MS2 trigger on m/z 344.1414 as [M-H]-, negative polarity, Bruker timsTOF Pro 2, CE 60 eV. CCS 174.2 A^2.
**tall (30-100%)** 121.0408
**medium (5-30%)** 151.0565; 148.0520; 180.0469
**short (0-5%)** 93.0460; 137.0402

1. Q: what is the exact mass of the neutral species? 345.1489
2. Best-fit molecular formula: C18H20FN3O3
3. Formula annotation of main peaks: 151.0565 C9H8FO-, 148.0520 C7H6N3O-, 121.0408 C6H5N2O-
4. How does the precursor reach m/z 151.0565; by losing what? C9H11N3O2
5. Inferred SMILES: COc1ccc(CC(C)C(=O)N2CCc3nc[nH]c(=O)c3C2)cc1F
